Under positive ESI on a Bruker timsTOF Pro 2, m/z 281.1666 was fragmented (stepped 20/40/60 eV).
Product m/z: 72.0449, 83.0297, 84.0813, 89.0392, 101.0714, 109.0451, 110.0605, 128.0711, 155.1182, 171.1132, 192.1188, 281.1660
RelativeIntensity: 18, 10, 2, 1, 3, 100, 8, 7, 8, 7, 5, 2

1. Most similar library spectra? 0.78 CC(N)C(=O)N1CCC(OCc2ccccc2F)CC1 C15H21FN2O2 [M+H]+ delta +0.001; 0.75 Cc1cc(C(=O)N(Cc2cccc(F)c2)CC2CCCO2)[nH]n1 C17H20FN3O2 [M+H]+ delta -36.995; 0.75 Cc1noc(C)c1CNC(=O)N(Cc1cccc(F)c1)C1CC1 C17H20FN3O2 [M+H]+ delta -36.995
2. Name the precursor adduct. [M+H]+
3. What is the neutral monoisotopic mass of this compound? 280.1587
4. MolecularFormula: C15H21FN2O2
5. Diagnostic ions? 109.0451 = fluorobenzyl, 84.0813 = tetrahydropyridinium (piperidine type)
6. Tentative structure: CN(C)C(=O)N1CCC(OCc2ccc(F)cc2)CC1
